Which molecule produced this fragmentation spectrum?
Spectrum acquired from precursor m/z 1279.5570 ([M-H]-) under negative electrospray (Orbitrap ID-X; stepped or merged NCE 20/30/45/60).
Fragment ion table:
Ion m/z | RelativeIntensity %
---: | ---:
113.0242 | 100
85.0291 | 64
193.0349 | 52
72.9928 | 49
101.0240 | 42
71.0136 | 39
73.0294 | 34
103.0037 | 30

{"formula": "C59H92O30", "smiles": "C1(O)C(O)C(C)OC(OC(=O)C23CCC4(C)C(=CCC5C6(C)CC(O)C(OC7OC(C(=O)O)C(O)C(O)C7O)C(C)(C(=O)O)C6CCC54C)C2CC(C)(C)CC3O)C1OC1OC(C)C(O)C(OC2OCC(O)(CO)C2OC2OC(CO)C(O)C(O)C2O)C1O"}
